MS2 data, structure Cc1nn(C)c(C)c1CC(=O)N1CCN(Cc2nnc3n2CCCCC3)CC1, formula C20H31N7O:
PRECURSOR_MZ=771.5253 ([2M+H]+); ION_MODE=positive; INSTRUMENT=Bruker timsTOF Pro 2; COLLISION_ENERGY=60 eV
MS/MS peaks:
strong (>30%): 386.2665 249.1713 236.1872
medium (5-30%): 123.0918
weak (<5%): 237.1697 99.0913
